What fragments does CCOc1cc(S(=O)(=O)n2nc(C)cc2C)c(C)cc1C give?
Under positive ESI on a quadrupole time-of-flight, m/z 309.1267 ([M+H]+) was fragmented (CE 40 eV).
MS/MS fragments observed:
77.039 (18, C6H5+), 91.055 (16, C7H7+), 93.071 (12, C7H9+), 103.055 (7, C8H7+), 121.065 (100, C8H9O+), 149.097 (4, C10H13O+)
CCS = 170.6
